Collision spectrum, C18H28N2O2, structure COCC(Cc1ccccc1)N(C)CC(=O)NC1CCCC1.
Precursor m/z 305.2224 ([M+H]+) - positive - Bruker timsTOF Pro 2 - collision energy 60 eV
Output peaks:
- small, <5%: 65.040 [C5H5+]
- medium, 5-30%: 115.055 [C9H7+], 117.070 [C9H9+]
- large, >30%: 91.055 [C7H7+]
